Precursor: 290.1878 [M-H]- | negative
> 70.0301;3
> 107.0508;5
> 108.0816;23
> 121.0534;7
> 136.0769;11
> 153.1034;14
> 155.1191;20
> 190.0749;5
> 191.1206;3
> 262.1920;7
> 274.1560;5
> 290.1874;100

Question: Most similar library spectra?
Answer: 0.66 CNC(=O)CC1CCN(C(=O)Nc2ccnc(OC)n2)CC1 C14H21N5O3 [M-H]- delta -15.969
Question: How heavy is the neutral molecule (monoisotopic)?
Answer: 291.1947
Question: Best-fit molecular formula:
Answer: C16H25N3O2
Question: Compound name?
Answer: 1-(2-methylpropyl)-4-[2-(propan-2-yl)-1H-pyrrole-3-carbonyl]piperazin-2-one
Question: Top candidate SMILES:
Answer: CC(C)CN1CCN(C(=O)c2cc[nH]c2C(C)C)CC1=O
Question: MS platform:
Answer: Bruker timsTOF Pro 2
Question: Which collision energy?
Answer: 40 eV
Question: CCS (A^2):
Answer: 175.7
